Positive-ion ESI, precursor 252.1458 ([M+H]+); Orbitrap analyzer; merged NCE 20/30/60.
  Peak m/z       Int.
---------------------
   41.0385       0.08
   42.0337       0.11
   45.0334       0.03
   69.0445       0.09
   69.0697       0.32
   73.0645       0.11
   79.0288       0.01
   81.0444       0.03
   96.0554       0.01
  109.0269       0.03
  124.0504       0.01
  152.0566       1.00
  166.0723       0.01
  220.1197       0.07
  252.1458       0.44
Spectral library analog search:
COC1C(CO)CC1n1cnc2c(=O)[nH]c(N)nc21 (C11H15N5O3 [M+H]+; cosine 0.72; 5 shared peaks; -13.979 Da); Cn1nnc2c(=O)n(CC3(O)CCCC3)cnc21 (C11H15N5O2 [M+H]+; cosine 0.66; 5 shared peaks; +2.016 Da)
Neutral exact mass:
251.1382
Which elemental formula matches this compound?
C11H17N5O2
Determine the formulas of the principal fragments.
220.1197 C10H14N5O+; 152.0566 C5H6N5O+; 73.0645 C4H9O+; 69.0697 C5H9+; 41.0385 C3H5+
Does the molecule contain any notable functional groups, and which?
methoxy, pyrimidine
Molecular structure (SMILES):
COC(C)(C)CCn1cnc2c(nnn2C)c1=O
